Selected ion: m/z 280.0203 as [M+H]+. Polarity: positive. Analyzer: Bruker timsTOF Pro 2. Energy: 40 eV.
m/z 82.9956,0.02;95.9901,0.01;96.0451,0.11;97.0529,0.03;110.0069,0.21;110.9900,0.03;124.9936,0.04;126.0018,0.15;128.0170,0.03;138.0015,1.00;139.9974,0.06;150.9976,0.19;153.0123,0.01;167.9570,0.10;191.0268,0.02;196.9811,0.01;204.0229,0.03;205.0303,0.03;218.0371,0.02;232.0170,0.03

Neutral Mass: 279.0136
Formula: C11H9N3O2S2
Fragments: 167.9570 C6H2NOS2+, 150.9976 C6H3N2OS+, 126.0018 C5H4NOS+, 110.9900 C5H3OS+, 110.0069 C5H4NS+, 96.0451 C5H6NO+
Groups: thioether; thiophene; pyrimidine
Smiles: Cc1cc(CSc2nc3sccc3c(=O)[nH]2)no1
